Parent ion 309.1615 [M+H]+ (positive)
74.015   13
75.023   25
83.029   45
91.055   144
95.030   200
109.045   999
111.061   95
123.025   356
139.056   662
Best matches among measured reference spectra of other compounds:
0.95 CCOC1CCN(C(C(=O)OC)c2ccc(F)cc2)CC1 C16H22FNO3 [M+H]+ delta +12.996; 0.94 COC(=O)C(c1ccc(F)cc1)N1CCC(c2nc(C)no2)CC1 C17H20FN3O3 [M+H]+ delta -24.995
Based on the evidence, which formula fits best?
C16H21FN2O3
Q: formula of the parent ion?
C16H22FN2O3+
Key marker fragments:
109.045 = fluorobenzyl; 91.055 = benzyl/tropylium
In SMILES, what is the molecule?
C(C(=O)OC)(c1ccc(F)cc1)N1CCCN(C(C)=O)CC1
Structure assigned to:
methyl 2-(4-acetyl-1,4-diazepan-1-yl)-2-(4-fluorophenyl)acetate
Instrument:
Bruker timsTOF Pro 2
Collision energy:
60 eV
CCS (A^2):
167.7
